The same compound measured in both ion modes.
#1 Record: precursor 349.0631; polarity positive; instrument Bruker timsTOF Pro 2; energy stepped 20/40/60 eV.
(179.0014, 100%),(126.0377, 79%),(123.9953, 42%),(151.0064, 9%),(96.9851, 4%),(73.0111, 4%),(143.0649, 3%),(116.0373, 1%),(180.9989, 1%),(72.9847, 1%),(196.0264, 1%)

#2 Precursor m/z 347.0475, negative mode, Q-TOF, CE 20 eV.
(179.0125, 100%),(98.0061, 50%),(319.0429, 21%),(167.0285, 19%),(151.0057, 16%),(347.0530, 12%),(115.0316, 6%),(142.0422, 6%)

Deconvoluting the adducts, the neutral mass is 348.0558 from 349.0631 as [M+H]+, 348.0548 from 347.0475 as [M-H]-.
Formula: C14H13ClN6OS
Fragments: from the [M+H]+ precursor, 126.0377 C6H8NS+; 123.9953 C6H3ClN+
Smiles: Cc1csc(C(C)NC(=O)c2ccc(-n3cnnn3)cc2Cl)n1
